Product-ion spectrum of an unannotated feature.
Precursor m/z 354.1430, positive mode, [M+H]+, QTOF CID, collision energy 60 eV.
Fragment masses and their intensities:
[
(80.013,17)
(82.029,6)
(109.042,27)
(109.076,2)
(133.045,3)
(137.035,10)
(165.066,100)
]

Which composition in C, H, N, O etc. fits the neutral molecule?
C17H18F3N3O2
Best-matching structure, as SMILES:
Cc1c(C(=O)NC(C)(c2ccccc2)C(F)(F)F)nn2c1OCCC2
